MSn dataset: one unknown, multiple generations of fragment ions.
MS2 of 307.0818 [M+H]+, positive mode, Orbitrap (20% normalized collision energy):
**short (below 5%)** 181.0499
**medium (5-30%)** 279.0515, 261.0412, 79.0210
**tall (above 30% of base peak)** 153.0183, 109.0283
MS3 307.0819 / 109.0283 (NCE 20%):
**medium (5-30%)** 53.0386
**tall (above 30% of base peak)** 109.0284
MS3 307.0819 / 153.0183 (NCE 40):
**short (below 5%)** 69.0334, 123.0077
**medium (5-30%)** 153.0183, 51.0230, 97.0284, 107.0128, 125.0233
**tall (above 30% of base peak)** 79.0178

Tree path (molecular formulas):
C15H15O7+, minus C9H10O5 gives C6H5O2+
C15H15O7+, minus C8H10O3 gives C7H5O4+
formula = C15H14O7
smiles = CCOC(=O)c1ccc(CC(=O)c2ccc(O)c(O)c2O)o1
name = Ethyl 5-)2-oxo-2-(2,3,4-trihydroxyphenyl)ethyl(furan-2-carboxylate
